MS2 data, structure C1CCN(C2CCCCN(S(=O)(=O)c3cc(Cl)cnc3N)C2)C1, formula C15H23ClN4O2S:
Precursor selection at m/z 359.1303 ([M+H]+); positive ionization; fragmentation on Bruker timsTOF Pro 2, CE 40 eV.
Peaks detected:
81.0706	114	C6H9+
82.0657	67	C5H8N+
84.0813	194	C5H10N+
96.0812	580	C6H10N+
98.0970	525	C6H12N+
127.0065	999	C5H4ClN2+
141.0221	224
143.0020	114
157.0168	72
190.9684	992	C5H4ClN2O2S+
192.9844	171
202.9687	109	C6H4ClN2O2S+
219.9948	390
231.9944	101	C7H7ClN3O2S+
234.0103	454
288.0574	776	C11H15ClN3O2S+
Collision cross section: 177.6
